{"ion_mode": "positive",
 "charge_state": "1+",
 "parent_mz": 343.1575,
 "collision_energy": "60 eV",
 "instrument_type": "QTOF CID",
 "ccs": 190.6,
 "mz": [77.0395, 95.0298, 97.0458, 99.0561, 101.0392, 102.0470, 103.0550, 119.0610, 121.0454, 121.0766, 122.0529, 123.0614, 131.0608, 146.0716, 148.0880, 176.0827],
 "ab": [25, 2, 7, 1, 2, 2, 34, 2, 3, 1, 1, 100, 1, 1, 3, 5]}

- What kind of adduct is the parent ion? [M+H]+
- Exact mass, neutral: 342.1492
- Composition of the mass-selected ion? C18H20FN4O2+
- Which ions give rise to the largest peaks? 123.0614 C8H8F+, 97.0458 C6H6F+
- Propose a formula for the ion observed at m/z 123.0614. C8H8F+
- The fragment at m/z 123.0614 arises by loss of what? C10H12N4O2
- Identify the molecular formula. C18H19FN4O2
- DBE: 11
- Functional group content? amide; lactam; aniline nitrogen; benzene ring; pyridine; piperazine; aryl fluoride
- Putative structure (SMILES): c1cc(C)c(F)cc1CNC(=O)c1cc(N2CCNC(=O)C2)ccn1
